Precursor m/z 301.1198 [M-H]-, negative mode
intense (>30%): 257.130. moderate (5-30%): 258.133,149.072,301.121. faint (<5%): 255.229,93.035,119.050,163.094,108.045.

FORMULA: C16H18N2O4
SMILES: COc1ccccc1C1CCCN1Cc1nc(C(=O)O)co1
INSTRUMENT: Bruker timsTOF Pro 2
COLLISION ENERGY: 20/40/60 eV combined
CCS: 174.6
